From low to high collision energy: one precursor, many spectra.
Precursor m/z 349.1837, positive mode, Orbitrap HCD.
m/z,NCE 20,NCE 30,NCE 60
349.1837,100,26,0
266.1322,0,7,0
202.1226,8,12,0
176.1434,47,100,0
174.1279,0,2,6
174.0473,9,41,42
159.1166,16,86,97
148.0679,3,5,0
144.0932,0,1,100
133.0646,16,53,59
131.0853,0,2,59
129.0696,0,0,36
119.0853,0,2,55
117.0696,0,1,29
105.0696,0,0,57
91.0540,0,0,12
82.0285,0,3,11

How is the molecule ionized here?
[M+H]+
Assign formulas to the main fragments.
202.1226 C13H16NO+, 176.1434 C12H18N+, 174.0473 C6H6F2N3O+, 159.1166 C12H15+, 131.0853 C10H11+, 129.0696 C10H9+, 119.0853 C9H11+, 117.0696 C9H9+
Q: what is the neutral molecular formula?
C18H22F2N4O
Give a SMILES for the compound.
Cc1cc(C)cc(C2CCN(C(=O)Nc3cnn(CC(F)F)c3)C2)c1
